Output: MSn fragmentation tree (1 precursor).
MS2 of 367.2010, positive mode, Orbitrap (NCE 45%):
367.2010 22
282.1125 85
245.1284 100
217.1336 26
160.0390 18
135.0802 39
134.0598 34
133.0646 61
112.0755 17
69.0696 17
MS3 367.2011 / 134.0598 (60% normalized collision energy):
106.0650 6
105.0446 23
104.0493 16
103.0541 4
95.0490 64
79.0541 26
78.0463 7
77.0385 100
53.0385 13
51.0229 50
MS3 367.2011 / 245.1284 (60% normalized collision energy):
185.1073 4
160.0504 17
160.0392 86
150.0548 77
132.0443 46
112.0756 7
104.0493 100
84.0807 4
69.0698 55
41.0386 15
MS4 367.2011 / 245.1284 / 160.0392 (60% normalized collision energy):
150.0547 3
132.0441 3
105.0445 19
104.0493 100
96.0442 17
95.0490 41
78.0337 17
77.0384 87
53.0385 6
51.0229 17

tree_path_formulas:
C22H27N2O3+, minus C14H19NO2 gives C8H8NO+
C22H27N2O3+, minus C8H10O gives C14H17N2O2+, minus C5H11N gives C9H6NO2+
How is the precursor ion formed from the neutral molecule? [M+H]+
So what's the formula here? C22H26N2O3
Suggested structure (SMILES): CCc1cccc(OCC(=O)Nc2cccc(C(=O)N3CCCCC3)c2)c1
